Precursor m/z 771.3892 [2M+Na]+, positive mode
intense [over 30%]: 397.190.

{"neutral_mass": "374.2006", "formula": "C21H27FN2O3", "instrument": "Bruker timsTOF Pro 2", "collision_energy": "40 eV", "ccs": "257.3"}
